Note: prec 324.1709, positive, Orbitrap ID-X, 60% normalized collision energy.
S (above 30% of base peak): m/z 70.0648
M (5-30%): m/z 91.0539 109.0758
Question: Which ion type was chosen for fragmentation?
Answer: [M+H]+
Question: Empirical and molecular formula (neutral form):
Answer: C19H21N3O2
Question: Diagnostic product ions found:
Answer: 91.0539 = benzyl/tropylium; 70.0648 = pyrrolinium (proline/pyrrolidine immonium)
Question: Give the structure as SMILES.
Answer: Cc1cccc(NC(=O)C2CCCN2C(=O)Cc2ccccc2)n1
